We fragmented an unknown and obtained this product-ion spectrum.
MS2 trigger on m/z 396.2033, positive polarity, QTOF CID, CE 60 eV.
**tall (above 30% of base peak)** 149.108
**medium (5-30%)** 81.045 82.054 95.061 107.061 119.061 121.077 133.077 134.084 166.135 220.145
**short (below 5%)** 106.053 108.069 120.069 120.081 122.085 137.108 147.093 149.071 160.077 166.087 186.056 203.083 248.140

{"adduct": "[M+H]+", "formula": "C21H25N5O3", "smiles": "COc1ccc(-c2noc(CCC(=O)N3CCC(Cc4ncc[nH]4)CC3)n2)cc1"}
